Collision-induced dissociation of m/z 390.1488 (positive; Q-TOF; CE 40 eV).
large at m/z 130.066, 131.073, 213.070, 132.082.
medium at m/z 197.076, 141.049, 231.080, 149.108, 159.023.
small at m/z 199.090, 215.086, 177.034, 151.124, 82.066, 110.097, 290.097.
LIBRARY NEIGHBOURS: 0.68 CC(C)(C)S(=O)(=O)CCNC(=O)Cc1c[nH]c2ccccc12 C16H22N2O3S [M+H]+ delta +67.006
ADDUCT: [M+H]+
FORMULA: C19H23N3O4S
FRAGMENTS: 132.082 C9H10N+, 131.073 C9H9N+, 130.066 C9H8N+
SMILES: CCc1nc(S(=O)(=O)N2Cc3ccccc3CC2C(=O)O)cn1CC1CC1
